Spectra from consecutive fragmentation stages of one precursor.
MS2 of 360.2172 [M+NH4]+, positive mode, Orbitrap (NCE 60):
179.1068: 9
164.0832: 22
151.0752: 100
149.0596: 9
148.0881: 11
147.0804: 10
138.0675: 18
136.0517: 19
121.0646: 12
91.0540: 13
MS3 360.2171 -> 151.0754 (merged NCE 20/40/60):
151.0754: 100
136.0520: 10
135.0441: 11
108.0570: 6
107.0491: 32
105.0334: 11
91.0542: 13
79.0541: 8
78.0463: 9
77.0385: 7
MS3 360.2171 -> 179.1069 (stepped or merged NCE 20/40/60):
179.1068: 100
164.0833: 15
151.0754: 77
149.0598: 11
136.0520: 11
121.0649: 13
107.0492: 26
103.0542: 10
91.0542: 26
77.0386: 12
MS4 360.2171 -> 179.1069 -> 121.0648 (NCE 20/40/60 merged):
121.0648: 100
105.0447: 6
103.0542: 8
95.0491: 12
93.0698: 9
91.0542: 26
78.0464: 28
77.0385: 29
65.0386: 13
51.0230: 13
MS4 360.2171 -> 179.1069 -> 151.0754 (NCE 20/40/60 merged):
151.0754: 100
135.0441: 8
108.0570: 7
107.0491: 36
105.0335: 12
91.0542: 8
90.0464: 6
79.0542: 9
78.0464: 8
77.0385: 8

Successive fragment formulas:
C21H30NO4+ -(C12H19NO2)-> C9H11O2+
C21H30NO4+ -(C10H15NO2)-> C11H15O2+ -(C3H6O)-> C8H9O+
C21H30NO4+ -(C10H15NO2)-> C11H15O2+ -(C2H4)-> C9H11O2+
Formula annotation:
C21H26O4
Q: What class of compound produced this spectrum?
Benzenoids > Benzene and substituted derivatives > Methoxybenzenes
SMILES:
COc1ccc(CC(C)Oc2ccc(CC=C)cc2OC)cc1OC
